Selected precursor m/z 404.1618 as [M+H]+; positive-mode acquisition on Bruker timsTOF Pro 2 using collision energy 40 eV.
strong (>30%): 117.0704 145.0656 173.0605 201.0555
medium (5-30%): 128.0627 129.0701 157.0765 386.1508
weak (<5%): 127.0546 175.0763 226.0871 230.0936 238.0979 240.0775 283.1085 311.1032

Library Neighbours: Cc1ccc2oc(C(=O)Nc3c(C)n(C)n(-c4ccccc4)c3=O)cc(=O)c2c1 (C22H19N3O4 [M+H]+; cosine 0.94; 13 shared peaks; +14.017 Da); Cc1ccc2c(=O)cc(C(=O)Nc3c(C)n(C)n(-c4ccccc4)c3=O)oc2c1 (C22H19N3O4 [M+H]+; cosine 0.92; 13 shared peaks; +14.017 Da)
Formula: C23H21N3O4
Rdbe: 15
Groups: amide, benzene ring, pyrazole
Smiles: CCc1ccc2oc(C(=O)Nc3c(C)n(C)n(-c4ccccc4)c3=O)cc(=O)c2c1
